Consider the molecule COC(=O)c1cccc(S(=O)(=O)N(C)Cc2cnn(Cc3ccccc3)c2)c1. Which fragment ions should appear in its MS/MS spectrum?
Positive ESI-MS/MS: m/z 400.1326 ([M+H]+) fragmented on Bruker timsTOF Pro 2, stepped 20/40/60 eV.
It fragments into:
ABUNDANT (>30%): 91.054; 400.134. LESS ABUNDANT (5-30%): 81.044; 242.049. LOW ABUNDANCE (<5%): 135.044.
